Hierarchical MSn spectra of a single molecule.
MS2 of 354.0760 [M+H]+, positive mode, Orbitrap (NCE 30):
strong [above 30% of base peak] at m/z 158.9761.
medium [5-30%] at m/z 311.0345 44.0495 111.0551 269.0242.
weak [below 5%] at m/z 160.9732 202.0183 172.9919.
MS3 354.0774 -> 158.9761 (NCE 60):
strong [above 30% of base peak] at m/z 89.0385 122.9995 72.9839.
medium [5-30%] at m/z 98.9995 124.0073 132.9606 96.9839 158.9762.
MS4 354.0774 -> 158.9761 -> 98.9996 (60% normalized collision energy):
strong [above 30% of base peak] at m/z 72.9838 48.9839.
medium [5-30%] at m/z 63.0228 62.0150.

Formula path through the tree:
C16H18Cl2N3O2+ -(C9H13N3O2)-> C7H5Cl2+ -(C2HCl)-> C5H4Cl+
1. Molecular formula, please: C16H17Cl2N3O2
2. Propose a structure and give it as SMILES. CC(N)CC(=O)Nc1ccc(=O)n(Cc2ccc(Cl)c(Cl)c2)c1
